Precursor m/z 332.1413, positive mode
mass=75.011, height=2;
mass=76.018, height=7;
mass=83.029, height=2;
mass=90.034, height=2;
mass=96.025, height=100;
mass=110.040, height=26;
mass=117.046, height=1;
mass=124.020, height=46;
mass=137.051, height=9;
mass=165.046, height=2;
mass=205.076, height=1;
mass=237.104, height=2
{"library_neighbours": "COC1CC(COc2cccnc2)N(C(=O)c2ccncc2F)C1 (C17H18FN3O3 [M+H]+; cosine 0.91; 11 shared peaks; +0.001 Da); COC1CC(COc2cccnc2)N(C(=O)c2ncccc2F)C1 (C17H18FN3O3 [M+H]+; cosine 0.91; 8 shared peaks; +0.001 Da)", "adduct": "[M+H]+", "neutral_mass": "331.1332", "candidate_formulas": "C12H21F4N3OS (-0.4 ppm), C17H18FN3O3 (+2.4 ppm), C12H21N5O4S (+7.8 ppm); 56 CHNOPSFCl formulas within 10 ppm", "formula": "C17H18FN3O3", "smiles": "COC1CC(COc2cccnc2)N(C(=O)c2cncc(F)c2)C1", "instrument": "Bruker timsTOF Pro 2", "collision_energy": "60 eV", "ccs": "248.2"}
